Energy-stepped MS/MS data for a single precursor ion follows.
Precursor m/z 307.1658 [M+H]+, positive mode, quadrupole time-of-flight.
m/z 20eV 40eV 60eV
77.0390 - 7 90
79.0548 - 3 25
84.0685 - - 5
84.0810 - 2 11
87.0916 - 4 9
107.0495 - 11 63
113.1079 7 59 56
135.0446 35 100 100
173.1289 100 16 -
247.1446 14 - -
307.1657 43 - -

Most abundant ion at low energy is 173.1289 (C8H17N2O2+); at high energy it is 135.0446 (C8H7O2+).
{"formula": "C16H22N2O4", "smiles": "Cc1ccc(C(=O)N2CCN(C(C)CC(=O)O)CC2)c(O)c1"}
